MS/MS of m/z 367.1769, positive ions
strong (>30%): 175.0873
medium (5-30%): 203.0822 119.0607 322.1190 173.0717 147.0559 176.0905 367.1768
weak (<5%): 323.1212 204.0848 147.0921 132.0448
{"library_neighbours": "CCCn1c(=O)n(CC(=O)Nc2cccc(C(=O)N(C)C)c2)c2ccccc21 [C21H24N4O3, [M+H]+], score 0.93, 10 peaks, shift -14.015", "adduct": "[M+H]+", "formula": "C20H22N4O3", "fragments": "322.1190 C18H16N3O3+, 203.0822 C11H11N2O2+, 175.0873 C10H11N2O+, 173.0717 C10H9N2O+, 119.0607 C7H7N2+", "rdbe": "12", "groups": "amide, benzene ring, imidazole", "smiles": "c1cc(NC(=O)Cn2c(=O)n(CC)c3ccccc32)cc(C(=O)NCC)c1", "instrument": "Bruker timsTOF Pro 2", "collision_energy": "stepped 20/40/60 eV", "ccs": "182.5"}
